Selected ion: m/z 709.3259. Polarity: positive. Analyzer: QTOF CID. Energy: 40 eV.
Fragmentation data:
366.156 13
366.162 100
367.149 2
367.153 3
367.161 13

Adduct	[2M+Na]+
Formula	C19H22FN3O2
